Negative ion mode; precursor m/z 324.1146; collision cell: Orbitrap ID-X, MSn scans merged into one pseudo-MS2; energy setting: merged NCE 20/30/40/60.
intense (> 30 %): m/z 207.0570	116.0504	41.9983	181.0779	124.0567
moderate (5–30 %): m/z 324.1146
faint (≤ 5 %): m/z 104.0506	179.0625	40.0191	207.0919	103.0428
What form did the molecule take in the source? [M-H]-
Composition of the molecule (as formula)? C18H16FN3O2
Connectivity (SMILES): Cc1ccc(NC(=O)CNC(=O)c2c[nH]c3ccccc23)cc1F
Which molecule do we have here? N-(3-fluoro-4-methylphenyl)-2-[(1H-indol-3-yl)formamido]acetamide
